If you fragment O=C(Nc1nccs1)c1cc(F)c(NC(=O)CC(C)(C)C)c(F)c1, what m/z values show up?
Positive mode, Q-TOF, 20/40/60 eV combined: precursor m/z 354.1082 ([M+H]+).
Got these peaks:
major (over 30%): [156.0264,354.1088]
moderate (5 to 30%): [128.0310,108.0248,254.1000]
Ion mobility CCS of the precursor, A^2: 191.6
